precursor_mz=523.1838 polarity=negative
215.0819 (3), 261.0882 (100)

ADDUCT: [2M-H]-
FORMULA: C13H14N2O4
FRAGMENTS: 261.0882 C13H13N2O4-, 215.0819 C12H11N2O2-
RDBE: 8
SMILES: CN(CC(=O)O)C(=O)c1ccc2c(c1)CCC(=O)N2
INSTRUMENT: Bruker timsTOF Pro 2
COLLISION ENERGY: 20 eV
CCS: 210.2
